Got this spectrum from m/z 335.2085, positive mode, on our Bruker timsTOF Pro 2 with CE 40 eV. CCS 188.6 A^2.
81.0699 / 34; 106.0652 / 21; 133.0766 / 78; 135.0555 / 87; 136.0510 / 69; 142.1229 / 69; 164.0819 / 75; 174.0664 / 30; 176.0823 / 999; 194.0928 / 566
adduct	[M+H]+
candidate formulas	C17H26N4O3 (+2.2 ppm), C15H28F2N4S (+2.8 ppm), C17H26F4N2 (-5.9 ppm), C17H29ClF2N2 (+7.5 ppm); 20 CHNOPSFCl formulas within 10 ppm
formula	C17H26N4O3
smiles	Cn1nc(C2CCCO2)cc1NC(=O)N1CCOC2(CCCC2)C1
